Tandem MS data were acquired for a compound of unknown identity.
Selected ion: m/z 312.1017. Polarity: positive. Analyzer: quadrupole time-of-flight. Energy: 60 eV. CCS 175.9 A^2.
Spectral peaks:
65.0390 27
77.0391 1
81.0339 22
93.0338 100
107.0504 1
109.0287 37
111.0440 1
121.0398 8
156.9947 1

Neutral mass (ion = [M+H]+): 312.1017 - 1.0073 = 311.0944 Da.
49 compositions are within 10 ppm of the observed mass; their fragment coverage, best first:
C12H15FN5O2P -1.0 ppm, 100%
C13H17N3O4S +1.4 ppm, 100%
C13H15ClFN5O -1.6 ppm, 100%
C11H22NO5PS -3.9 ppm, 100%
Candidate C13H17N3O4S preferred (+1.4 ppm, RDBE 7); candidates such as C12H15FN5O2P achieve the same coverage only with more heteroatom kinds.
Fragment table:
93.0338 C6H5O+, loss of C7H13N3O3S
65.0390 C5H5+, loss of C8H13N3O4S
Cleavage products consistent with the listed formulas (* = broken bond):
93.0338 *Oc1ccc(*)cc1
Our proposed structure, CCc1nnc(NS(=O)(=O)c2ccc(OC(C)C)cc2)o1, matches the formula C13H17N3O4S.
